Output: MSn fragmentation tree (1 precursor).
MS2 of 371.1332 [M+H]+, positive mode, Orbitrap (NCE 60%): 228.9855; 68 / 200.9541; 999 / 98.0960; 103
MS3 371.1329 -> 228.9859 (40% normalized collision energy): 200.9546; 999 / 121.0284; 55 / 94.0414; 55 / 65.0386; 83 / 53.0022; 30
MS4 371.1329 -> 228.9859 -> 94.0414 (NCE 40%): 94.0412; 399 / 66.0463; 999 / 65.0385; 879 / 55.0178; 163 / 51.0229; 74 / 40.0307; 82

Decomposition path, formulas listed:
C17H28BrN2O2+ -(C8H18N2)-> C9H10BrO2+
- Formula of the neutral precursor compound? C17H27BrN2O2
- Proposed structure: CCOc1c(Br)cc(CNCC2CCNCC2)cc1OCC
